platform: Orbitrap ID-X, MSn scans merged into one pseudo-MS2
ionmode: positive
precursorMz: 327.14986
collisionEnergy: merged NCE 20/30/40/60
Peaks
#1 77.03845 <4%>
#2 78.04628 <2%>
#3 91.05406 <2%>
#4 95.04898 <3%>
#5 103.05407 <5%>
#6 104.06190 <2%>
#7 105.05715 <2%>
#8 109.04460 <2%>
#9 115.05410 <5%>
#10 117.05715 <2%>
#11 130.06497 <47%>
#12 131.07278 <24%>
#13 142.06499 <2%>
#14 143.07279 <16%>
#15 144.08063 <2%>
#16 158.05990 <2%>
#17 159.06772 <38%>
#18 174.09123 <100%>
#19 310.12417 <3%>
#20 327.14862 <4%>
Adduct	[M+H]+
Precursor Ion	C19H20FN2O2+
Formula	C19H19FN2O2
Smiles	COc1ccc2[nH]cc(CCNC(=O)Cc3ccc(F)cc3)c2c1
